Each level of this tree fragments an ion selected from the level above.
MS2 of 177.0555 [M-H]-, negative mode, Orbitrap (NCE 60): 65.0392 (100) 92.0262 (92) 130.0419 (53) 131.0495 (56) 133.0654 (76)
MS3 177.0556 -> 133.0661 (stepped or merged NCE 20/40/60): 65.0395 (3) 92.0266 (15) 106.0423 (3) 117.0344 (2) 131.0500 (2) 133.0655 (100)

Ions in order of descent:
C10H9O3- -(CO2)-> C9H9O-
formula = C10H10O3
smiles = O=C(O)C1CC1c1cccc(O)c1
